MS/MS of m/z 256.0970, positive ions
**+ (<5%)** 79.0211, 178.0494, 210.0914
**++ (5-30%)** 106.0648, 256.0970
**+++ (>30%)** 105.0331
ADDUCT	[M+H]+
FORMULA	C15H13NO3
DIAGNOSTIC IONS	105.0331 = benzoyl
CLASS	Organooxygen compounds / Carbonyl compounds
SMILES	O=C(c1ccccc1)c1ccc2n1CCC2C(=O)O
NAME	Ketorolac
INSTRUMENT	Orbitrap ID-X
COLLISION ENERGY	NCE 20
